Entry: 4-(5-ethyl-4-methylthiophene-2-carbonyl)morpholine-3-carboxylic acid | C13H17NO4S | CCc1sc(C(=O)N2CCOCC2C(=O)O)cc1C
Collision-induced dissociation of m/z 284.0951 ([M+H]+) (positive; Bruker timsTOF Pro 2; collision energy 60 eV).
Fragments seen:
strong (>30%): 110.0184 [C6H6S+] 91.0549 153.0379 [C8H9OS+]
medium (5-30%): 138.0120 [C7H6OS+] 97.0112 [C5H5S+] 153.0327 66.0465 [C5H6+] 77.0385 81.0699
weak (<5%): 111.0259 [C6H7S+] 79.0526 92.0627 140.0112 109.0096 [C6H5S+] 84.0032 125.0417 [C7H9S+] 138.0160 79.0564
Collision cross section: 163.5
